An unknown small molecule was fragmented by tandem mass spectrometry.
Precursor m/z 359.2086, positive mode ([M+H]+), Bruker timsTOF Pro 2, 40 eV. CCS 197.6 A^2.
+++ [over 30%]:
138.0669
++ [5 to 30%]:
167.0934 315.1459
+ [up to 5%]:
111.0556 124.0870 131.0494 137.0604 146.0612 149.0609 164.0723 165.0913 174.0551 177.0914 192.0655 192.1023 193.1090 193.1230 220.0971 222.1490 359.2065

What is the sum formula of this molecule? C19H26N4O3. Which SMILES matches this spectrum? CCOc1cc2c(cc1OCC)CN(C(=O)c1c(C)nn(C)c1N)CC2.
